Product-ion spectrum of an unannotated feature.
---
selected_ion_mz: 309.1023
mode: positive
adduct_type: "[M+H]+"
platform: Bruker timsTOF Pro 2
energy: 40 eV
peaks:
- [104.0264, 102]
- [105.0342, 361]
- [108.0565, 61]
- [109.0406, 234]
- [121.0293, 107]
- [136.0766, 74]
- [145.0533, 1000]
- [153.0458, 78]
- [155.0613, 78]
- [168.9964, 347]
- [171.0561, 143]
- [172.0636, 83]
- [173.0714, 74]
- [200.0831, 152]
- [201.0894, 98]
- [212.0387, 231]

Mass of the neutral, [M+H]+ basis: 309.1023 - 1.0073 = 308.0950 Da
Accurate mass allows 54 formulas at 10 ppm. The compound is C13H16N4O3S (+2.3 ppm, 8 rings plus double bonds).
So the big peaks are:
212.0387 C9H10NO3S+, loss of C4H7N3
200.0831 C11H10N3O+, loss of C2H7NO2S
168.9964 C7H5O3S+, loss of C6H12N4
109.0406 C5H5N2O+, loss of C8H12N2O2S
105.0342 C7H5O+, loss of C6H12N4O2S; benzoyl
Each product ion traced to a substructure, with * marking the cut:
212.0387 *C(=O)c1cccc(S(=O)(=O)NCC)c1
200.0831 *c1cccc(C(=O)Nc2cnn(C)c2)c1
168.9964 *C(=O)c1cccc(S(*)(=O)=O)c1
105.0342 *C(=O)c1cccc(*)c1
Structure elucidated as CCNS(=O)(=O)c1cccc(C(=O)Nc2cnn(C)c2)c1; its formula is C13H16N4O3S.
